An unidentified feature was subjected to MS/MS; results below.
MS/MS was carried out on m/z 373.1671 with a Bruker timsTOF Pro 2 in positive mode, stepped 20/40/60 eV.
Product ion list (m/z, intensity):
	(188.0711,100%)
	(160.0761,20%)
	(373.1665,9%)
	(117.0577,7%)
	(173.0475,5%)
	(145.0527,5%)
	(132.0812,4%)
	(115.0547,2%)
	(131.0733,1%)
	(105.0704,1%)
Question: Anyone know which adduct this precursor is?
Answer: [M+H]+
Question: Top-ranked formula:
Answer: C22H20N4O2
Question: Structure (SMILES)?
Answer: c1nc(CNC(=O)c2ccc3c(c2)C(C)(C)C(=O)N3)ncc1-c1ccccc1
